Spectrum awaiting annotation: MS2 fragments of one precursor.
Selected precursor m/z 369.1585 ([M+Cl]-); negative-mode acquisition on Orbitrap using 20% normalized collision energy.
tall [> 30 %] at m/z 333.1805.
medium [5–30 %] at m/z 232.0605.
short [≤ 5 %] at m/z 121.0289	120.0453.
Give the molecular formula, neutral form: C18H26N2O4
Putative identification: proglumide
In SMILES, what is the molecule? CCCN(CCC)C(=O)C(CCC(=O)O)NC(=O)c1ccccc1
